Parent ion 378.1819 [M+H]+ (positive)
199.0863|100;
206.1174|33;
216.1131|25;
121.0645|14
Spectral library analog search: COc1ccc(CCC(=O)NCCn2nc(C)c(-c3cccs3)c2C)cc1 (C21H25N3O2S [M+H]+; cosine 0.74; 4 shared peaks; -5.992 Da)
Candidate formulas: C19H24FN3O4 (-1.2 ppm), C13H25FN7O3P (+1.5 ppm), C22H23N3O3 (+1.8 ppm), C19H27ClF3NO (+3.4 ppm); 36 CHNOPSFCl formulas within 5 ppm
Proposed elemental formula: C22H23N3O3
Identify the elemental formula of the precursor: C22H24N3O3+
What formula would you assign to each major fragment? 216.1131 C12H14N3O+, 206.1174 C12H16NO2+, 199.0863 C12H11N2O+
Best-matching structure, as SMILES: COc1ccc(CCC(=O)NCCn2nc(-c3ccccc3)ccc2=O)cc1
Instrument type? Orbitrap ID-X
Which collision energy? NCE 30
